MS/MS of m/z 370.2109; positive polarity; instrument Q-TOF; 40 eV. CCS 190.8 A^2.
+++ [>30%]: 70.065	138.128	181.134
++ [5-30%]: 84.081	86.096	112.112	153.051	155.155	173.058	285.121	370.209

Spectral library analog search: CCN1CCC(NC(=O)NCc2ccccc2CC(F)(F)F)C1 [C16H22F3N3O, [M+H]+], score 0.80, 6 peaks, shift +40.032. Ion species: [M+H]+. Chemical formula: C19H26F3N3O. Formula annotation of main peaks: 181.134 C10H17N2O+, 173.058 C9H8F3+, 155.155 C9H19N2+, 138.128 C9H16N+, 70.065 C4H8N+. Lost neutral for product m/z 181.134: C9H10F3N. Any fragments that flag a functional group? 84.081 = tetrahydropyridinium (piperidine type). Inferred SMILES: FC(F)(F)Cc1ccccc1CNC(=O)NC1CC(N2CCCCC2)C1.
